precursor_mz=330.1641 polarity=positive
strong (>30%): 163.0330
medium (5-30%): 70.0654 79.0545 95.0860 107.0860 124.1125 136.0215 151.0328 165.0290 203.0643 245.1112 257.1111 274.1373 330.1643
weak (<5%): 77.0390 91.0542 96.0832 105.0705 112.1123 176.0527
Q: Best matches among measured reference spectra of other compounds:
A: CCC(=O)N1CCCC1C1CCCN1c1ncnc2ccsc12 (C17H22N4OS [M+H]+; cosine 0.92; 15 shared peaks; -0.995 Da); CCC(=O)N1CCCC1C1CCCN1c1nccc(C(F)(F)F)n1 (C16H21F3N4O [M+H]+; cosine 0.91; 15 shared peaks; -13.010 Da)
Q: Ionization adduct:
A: [M+H]+
Q: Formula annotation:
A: C18H23N3OS
Q: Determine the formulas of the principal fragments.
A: 274.1373 C15H20N3S+, 203.0643 C11H11N2S+, 163.0330 C8H7N2S+, 151.0328 C7H7N2S+, 124.1125 C8H14N+, 107.0860 C8H11+, 79.0545 C6H7+, 70.0654 C4H8N+
Q: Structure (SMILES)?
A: CCC(=O)N1CCCC1C1CCCN1c1nc2ccccc2s1
Q: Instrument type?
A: Bruker timsTOF Pro 2
Q: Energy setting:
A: 40 eV
Q: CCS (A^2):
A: 171.5
